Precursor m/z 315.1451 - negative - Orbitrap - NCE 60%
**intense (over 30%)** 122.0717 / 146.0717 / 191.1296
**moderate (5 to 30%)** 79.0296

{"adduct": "[M-H]-", "formula": "C16H20N4O3", "smiles": "Cc1nn(C)c2ncc(C(=O)N3CCCC(CC(=O)O)C3)cc12"}
